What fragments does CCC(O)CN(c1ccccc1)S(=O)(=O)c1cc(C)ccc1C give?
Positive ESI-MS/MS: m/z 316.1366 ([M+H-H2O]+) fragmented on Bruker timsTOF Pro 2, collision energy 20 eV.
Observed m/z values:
m/e | RA | ion
93.058 | 4 | C6H7N+
105.070 | 100 | C8H9+
119.073 | 20 | C8H9N+
132.081 | 4 | C9H10N+
135.027 | 3 | 
137.043 | 11 | 
146.097 | 6 | C10H12N+
147.105 | 11 | C10H13N+
165.116 | 8 | C10H15NO+
169.033 | 26 | C8H9O2S+
274.091 | 11 | C15H16NO2S+
316.137 | 13 | C18H22NO2S+
